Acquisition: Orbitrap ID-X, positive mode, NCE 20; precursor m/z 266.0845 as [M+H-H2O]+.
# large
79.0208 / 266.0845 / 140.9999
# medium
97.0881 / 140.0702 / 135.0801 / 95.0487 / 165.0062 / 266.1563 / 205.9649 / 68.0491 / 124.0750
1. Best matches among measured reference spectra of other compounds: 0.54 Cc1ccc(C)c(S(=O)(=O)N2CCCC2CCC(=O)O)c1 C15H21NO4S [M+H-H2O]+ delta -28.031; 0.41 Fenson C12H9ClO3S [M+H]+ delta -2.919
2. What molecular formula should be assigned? C13H17NO4S
3. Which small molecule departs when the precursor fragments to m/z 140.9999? C7H11NO
4. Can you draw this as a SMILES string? c1(S(=O)(=O)N2CCCC(CC(=O)O)C2)ccccc1
